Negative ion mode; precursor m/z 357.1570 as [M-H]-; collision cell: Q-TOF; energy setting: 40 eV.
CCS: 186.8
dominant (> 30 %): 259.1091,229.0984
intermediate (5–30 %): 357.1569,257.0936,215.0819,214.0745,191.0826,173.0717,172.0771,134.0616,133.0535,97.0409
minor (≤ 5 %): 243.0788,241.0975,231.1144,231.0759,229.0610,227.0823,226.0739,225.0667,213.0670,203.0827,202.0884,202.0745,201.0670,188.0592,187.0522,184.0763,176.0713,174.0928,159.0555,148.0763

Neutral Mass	358.1641
Formula	C18H22N4O4
Precursor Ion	C18H21N4O4-
Smiles	CN(C(=O)c1cc(C2CC2)[nH]c(=O)c1)C1COCC1Oc1cnn(C)c1
